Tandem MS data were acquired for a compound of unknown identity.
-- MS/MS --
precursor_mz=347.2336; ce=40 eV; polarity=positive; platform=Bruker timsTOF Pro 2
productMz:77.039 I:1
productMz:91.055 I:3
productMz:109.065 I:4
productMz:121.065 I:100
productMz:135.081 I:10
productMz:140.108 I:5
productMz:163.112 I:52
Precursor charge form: [M+H]+
Which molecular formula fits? C20H30N2O3
SMILES: COc1ccc(C(NC(=O)CN2CCOC3(CCC3)C2)C(C)C)cc1
